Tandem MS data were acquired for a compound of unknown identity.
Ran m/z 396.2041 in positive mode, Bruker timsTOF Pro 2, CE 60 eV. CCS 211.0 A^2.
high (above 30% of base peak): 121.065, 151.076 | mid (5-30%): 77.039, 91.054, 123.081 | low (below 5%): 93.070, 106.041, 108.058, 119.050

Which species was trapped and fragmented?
[M+H]+
Determine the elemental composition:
C21H25N5O3
Structure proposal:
COc1ccc(Cn2ncc3cc(C(=O)N(C)C4CCNC4)cnc32)c(OC)c1
